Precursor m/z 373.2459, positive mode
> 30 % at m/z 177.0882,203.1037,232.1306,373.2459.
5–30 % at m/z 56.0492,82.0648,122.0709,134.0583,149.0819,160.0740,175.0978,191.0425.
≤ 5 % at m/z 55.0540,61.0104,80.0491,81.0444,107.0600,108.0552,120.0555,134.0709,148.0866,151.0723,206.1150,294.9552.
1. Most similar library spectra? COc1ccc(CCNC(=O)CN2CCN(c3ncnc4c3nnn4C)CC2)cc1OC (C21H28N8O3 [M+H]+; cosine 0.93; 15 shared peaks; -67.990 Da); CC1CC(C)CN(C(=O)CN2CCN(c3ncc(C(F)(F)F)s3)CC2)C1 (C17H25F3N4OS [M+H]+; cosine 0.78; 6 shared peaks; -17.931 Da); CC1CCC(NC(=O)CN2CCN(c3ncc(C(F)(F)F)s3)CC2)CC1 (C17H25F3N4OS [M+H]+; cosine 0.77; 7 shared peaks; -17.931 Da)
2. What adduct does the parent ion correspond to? [M+H]+
3. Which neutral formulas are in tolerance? C18H28N8O (0.0 ppm), C17H32N4O5 (+3.6 ppm), C17H32F4N2O2 (-3.7 ppm), C16H33N6O2P (-4.4 ppm), C17H33ClN6O (-4.9 ppm); 14 CHNOPSFCl formulas within 5 ppm
4. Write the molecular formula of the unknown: C18H28N8O
5. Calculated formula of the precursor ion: C18H29N8O+
6. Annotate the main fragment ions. 232.1306 C10H14N7+; 203.1037 C9H11N6+; 177.0882 C7H9N6+; 122.0709 C6H8N3+; 107.0600 C6H7N2+; 82.0648 C5H8N+; 80.0491 C5H6N+; 56.0492 C3H6N+
7. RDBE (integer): 9
8. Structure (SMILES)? CC1CCC(NC(=O)CN2CCN(c3ncnc4c3nnn4C)CC2)CC1
9. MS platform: Orbitrap ID-X
10. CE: merged NCE 20/30/60
